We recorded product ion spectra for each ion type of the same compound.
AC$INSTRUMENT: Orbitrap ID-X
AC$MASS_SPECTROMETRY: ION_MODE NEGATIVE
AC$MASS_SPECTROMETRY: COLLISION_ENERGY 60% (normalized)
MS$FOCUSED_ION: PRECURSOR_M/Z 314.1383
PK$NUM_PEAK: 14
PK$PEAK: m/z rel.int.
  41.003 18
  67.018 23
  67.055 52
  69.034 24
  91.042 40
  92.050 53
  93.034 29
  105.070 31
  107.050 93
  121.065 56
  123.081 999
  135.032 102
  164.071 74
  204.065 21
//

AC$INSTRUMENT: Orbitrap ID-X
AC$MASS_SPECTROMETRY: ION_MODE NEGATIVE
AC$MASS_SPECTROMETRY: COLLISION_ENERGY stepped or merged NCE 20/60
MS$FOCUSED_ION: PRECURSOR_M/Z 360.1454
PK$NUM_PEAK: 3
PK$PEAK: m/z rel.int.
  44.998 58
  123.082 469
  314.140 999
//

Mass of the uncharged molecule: 315.1456 from 314.1383 as [M-H]-, 315.1472 from 360.1454 as [M+HCOO]-.
1. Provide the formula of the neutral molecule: C18H21NO4
2. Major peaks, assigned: from the [M-H]- precursor, 164.071 C9H10NO2-, 135.032 C7H5NO2-, 123.081 C8H11O-, 121.065 C8H9O-, 107.050 C7H7O-
3. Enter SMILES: CCOC(=O)c1ccc(NC(=O)CCc2ccc(CC)o2)cc1
